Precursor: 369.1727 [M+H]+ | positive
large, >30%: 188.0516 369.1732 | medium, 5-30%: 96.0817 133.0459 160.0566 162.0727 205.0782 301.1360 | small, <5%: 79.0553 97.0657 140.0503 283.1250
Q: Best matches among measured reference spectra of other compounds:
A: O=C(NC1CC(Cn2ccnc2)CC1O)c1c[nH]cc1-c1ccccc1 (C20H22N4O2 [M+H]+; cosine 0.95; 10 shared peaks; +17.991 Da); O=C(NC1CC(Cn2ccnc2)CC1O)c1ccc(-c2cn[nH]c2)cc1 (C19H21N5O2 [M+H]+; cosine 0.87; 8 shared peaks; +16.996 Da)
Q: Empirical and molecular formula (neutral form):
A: C20H21FN4O2
Q: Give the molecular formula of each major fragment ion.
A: 188.0516 C11H7FNO+, 162.0727 C10H9FN+, 160.0566 C10H7FN+
Q: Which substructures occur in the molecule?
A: amide; alcohol; benzene ring; imidazole; aryl fluoride
Q: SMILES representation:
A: O=C(NC1CC(Cn2ccnc2)CC1O)c1c[nH]cc1-c1ccc(F)cc1
Q: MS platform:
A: Bruker timsTOF Pro 2
Q: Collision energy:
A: 20/40/60 eV combined
Q: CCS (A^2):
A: 190.7
